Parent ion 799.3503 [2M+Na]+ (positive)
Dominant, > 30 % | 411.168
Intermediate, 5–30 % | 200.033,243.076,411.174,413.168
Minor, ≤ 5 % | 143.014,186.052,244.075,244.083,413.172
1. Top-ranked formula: C24H24N2O3
2. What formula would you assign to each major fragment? 411.168 C24H24N2NaO3+, 200.033 C9H7NNaO3+
3. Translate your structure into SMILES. CC(NC(=O)c1ccccc1OCC(N)=O)C(c1ccccc1)c1ccccc1
4. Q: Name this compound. 2-(carbamoylmethoxy)-N-(1,1-diphenylpropan-2-yl)benzamide
5. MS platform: Bruker timsTOF Pro 2
6. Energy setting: 60 eV
